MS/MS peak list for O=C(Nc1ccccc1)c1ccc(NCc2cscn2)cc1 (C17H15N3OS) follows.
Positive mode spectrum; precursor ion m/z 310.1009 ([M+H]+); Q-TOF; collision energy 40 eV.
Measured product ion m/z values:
92.050:22[C6H6N+] 98.007:245[C4H4NS+] 120.045:220[C7H6NO+] 189.049:42[C10H9N2S+] 217.044:999[C11H9N2OS+]
